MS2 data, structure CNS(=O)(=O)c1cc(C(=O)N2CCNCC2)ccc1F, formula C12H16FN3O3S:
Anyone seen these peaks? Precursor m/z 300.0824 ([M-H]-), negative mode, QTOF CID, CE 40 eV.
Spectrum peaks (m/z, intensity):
         MZ  norm. int.  Annotation
===================================
     64.970           3       HO2S-
    104.050          13
    117.022           4     C7H3NO-
    131.037          10     C8H5NO-
    132.046           7     C8H6NO-
    132.049           5
    187.087          59  C11H11N2O-
    189.103         100  C11H13N2O-
    223.025           3
    253.067           6 C11H13N2O3S-
